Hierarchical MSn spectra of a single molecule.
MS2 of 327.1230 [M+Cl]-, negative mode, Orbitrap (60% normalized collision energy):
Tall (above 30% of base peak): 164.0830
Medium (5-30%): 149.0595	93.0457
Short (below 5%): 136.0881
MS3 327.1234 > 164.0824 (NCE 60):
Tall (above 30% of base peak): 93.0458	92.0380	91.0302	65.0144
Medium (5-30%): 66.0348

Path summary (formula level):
C14H20ClN4O3- -(C6H10ClNO2)-> C8H10N3O-
{"formula": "C14H20N4O3", "name": "N,N-dimethyl-4-{[(3-methyloxolan-3-yl)carbamoyl]amino}pyridine-2-carboxamide", "smiles": "CN(C)C(=O)c1cc(NC(=O)NC2(C)CCOC2)ccn1"}
